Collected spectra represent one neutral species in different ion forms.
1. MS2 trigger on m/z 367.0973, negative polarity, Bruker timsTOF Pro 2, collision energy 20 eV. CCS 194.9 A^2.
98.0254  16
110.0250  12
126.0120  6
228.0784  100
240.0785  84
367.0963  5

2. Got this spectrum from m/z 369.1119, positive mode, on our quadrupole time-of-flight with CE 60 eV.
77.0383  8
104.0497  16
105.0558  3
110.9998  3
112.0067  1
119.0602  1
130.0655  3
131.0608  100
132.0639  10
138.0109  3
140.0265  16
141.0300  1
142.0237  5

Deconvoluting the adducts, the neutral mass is 368.1046 from 367.0973 as [M-H]-, 368.1046 from 369.1119 as [M+H]+.
{"formula": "C19H17ClN4O2", "fragments": "from the [M+H]+ precursor, 140.0265 C7H7ClN+, 131.0608 C8H7N2+, 104.0497 C7H6N+, 77.0383 C6H5+", "smiles": "c1cc(Cl)ccc1N1CC(C(=O)NCc2nc3ccccc3[nH]2)CC1=O"}
